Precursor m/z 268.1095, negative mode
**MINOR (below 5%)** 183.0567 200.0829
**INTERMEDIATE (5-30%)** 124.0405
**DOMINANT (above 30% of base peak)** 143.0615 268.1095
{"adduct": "[M-H]-", "neutral_mass": "269.1164", "candidate_formulas": "C15H15N3O2 (+1.3 ppm), C14H20ClNO2 (-5.5 ppm), C9H17F2N3O4 (-7.2 ppm), C8H20FN5S2 (+8.8 ppm), C9H20ClN3O4 (+9.4 ppm); 19 CHNOPSFCl formulas within 10 ppm", "formula": "C15H15N3O2", "smiles": "O=C(CNC(=O)C1CC1)Nc1cnc2ccccc2c1", "instrument": "Bruker timsTOF Pro 2", "collision_energy": "20 eV", "ccs": "168.3"}
